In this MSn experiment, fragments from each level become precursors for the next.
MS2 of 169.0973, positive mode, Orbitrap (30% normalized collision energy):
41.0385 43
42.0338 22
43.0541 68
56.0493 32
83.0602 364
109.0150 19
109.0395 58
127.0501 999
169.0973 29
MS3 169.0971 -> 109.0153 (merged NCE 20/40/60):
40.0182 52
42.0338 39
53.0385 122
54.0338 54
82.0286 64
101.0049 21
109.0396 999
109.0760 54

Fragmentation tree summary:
C8H13N2O2+ -(C3H10N)-> C5H3NO2+
Question: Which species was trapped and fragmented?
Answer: [M+H]+
Question: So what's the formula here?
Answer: C8H12N2O2
Question: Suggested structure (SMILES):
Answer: OC(=O)c1cnn(C(C)C)c1C
